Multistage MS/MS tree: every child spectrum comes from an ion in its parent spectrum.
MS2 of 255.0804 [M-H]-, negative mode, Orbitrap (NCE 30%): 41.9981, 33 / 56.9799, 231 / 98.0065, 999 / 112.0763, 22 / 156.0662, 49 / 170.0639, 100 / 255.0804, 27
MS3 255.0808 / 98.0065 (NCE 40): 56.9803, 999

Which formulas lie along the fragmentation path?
C11H15N2O3S-, minus C7H11NO3 gives C4H4NS-
1. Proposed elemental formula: C11H16N2O3S
2. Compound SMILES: n1cc(C(=O)NC(CC(C)C)C(=O)O)sc1C
